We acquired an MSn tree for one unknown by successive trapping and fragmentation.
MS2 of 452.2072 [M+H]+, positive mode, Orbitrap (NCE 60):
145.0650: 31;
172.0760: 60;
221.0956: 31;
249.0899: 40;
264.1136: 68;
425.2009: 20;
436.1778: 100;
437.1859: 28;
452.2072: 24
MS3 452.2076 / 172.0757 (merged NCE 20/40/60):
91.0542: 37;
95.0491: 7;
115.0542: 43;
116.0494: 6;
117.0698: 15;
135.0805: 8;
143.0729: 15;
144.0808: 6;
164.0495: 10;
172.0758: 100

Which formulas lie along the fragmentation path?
C27H26N5O2+, minus C16H16N4O gives C11H10NO+
formula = C27H25N5O2
smiles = COc1ccc2c(Nc3cc(NC(=O)c4cccc(C(C)(C)C#N)c4)ccc3C)ncnc2c1
